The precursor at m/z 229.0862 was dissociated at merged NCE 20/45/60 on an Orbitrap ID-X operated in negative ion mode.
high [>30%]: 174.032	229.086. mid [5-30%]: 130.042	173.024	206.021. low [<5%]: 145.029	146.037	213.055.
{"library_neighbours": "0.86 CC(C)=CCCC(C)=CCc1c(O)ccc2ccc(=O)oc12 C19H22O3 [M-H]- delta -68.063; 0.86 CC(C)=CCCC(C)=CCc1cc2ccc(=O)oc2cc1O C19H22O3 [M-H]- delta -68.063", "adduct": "[M-H]-", "formula": "C14H14O3", "precursor_ion": "C14H13O3-", "class": "Coumarins and derivatives / Hydroxycoumarins", "np_class": "Shikimates and Phenylpropanoids > Coumarins", "name": "Demethylsuberosin", "smiles": "Oc1cc2oc(=O)ccc2cc1CC=C(C)C", "reported_from": "Angelica gigas, Brosimum rubescens, Citrus sulcata, Citrus medica, among others"}
